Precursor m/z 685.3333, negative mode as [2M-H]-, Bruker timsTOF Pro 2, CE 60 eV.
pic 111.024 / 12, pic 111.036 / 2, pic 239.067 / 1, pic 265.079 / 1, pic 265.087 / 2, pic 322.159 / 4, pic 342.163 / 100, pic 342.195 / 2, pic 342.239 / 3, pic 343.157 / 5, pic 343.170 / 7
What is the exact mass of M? 343.1696
From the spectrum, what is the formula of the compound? C19H22FN3O2
How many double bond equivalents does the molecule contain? 10
Proposed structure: C1CCCC(C)N1c1ncc(NC(=O)c2ccc(O)cc2F)cc1C
